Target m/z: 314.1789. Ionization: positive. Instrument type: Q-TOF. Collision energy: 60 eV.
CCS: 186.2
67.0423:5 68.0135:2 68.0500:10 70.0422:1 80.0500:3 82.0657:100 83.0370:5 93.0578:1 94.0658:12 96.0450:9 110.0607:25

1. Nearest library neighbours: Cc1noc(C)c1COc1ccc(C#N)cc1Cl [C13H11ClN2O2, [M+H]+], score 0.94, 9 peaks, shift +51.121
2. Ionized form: [M+H]+
3. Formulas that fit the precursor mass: C16H27NO3S (+1.5 ppm), C16H25ClFN3 (-1.5 ppm), C12H26F2N3O2P (-4.6 ppm), C14H24FN5S (-6.5 ppm), C16H24FNO4 (+8.6 ppm); 22 CHNOPSFCl formulas within 10 ppm
4. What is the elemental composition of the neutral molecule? C16H27NO3S
5. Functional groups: sulfone
6. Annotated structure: C1C(C)CC(C)CC1CCS(=O)(=O)Cc1c(C)noc1C
